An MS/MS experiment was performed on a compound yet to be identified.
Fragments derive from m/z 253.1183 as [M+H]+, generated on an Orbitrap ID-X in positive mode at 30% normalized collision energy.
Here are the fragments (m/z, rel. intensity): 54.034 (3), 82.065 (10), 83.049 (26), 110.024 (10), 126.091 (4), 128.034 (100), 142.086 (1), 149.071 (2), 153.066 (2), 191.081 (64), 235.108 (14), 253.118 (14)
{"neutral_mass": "252.1110", "precursor_ion": "C12H17N2O4+", "fragments": "235.108 C12H15N2O3+; 191.081 C10H11N2O2+; 110.024 C5H4NO2+; 83.049 C5H7O+; 82.065 C5H8N+", "neutral_losses": "H2O (water) to 235.108", "formula": "C12H16N2O4", "rdbe": "6", "groups": "carboxylic acid, amide, piperidine", "smiles": "Cc1nc(C(=O)N2CCC(CC(=O)O)CC2)co1"}
